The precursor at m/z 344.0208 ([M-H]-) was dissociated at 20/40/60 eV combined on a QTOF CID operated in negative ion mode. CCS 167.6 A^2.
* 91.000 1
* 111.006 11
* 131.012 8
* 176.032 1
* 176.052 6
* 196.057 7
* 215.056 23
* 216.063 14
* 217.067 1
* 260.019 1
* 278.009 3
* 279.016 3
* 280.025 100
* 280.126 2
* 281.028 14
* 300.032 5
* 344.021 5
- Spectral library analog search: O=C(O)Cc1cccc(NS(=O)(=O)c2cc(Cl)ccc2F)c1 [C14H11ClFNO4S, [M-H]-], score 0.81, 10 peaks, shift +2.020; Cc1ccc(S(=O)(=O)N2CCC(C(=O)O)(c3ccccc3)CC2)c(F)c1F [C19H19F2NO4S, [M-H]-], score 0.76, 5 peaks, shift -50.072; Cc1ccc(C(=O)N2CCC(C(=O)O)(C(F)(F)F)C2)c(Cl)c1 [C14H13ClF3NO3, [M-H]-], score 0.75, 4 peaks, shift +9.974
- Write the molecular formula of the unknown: C14H10F3NO4S
- Candidate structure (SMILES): O=C(O)Cc1cccc(NS(=O)(=O)c2c(F)cc(F)cc2F)c1
- Identified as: 2-[3-(2,4,6-trifluorobenzenesulfonamido)phenyl]acetic acid
